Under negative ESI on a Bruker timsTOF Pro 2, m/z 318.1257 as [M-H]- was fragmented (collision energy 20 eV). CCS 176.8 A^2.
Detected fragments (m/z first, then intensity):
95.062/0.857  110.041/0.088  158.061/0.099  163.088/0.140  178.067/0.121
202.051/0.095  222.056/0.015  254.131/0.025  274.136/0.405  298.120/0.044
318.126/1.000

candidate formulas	C16H18FN3O3 (-0.8 ppm), C13H19F2N3O4 (-4.3 ppm), C11H21N5O4S (+4.9 ppm), C16H21N3O2S (-7.7 ppm); 43 CHNOPSFCl formulas within 10 ppm
formula	C16H18FN3O3
fragments	298.120 C16H16N3O3-, 274.136 C15H17FN3O-, 202.051 C11H8NO3-, 178.067 C10H9FNO-, 163.088 C9H11N2O-, 158.061 C10H8NO-, 110.041 C6H5FN-, 95.062 C5H7N2-
smiles	Cc1cc(C)n(C(C)CC(=O)Nc2cc(C(=O)O)ccc2F)n1
